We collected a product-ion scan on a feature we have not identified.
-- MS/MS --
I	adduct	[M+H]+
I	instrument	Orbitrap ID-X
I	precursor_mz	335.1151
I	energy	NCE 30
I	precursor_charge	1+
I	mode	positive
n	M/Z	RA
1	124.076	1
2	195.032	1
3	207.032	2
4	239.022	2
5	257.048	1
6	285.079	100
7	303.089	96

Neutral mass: 334.1084. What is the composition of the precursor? C17H20ClN2O3+. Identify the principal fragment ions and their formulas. 303.089 C16H16ClN2O2+; 285.079 C16H14ClN2O+. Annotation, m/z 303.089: C16H16ClN2O2+. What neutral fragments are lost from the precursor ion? CH4O (methanol) to 303.089. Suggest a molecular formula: C17H19ClN2O3. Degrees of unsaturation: 9. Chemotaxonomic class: Quinolones and derivatives. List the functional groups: ester, methoxy, benzene ring, pyridine, aryl chloride. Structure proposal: C1CCCC(Nc2c(C(=O)OC)c(=O)[nH]c3c(Cl)cccc23)C1. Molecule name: METHYL 8-CHLORO-4-(CYCLOHEXYLAMINO)-2-OXO-1,2-DIHYDROQUINOLINE-3-CARBOXYLATE.
